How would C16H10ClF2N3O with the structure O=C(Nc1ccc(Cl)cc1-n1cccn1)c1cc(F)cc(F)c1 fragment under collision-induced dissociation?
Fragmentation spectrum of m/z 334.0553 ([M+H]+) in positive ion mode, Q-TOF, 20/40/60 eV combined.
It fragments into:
# BIG PEAKS [>30%]
141.0165 334.0573
# MID-SIZE PEAKS [5-30%]
113.0205 298.0796
# SMALL PEAKS [<5%]
131.0611 132.0516 158.0721 195.0325
